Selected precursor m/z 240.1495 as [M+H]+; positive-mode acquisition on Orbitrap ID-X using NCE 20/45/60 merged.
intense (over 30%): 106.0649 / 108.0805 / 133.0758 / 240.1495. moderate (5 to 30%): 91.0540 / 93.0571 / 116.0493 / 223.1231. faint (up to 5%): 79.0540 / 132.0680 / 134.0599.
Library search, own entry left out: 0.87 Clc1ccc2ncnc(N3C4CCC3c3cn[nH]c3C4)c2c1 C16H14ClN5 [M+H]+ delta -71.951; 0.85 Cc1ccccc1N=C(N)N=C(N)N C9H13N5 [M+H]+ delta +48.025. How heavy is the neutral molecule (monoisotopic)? 239.1422. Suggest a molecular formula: C15H17N3. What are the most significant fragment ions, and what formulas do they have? 223.1231 C15H15N2+; 133.0758 C8H9N2+; 116.0493 C8H6N+; 108.0805 C7H10N+; 106.0649 C7H8N+; 93.0571 C6H7N+; 91.0540 C7H7+. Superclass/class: Toluenes. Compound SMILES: Cc1ccccc1N=C(N)Nc1ccccc1C. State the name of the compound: 1,3-Di-o-tolylguanidine.
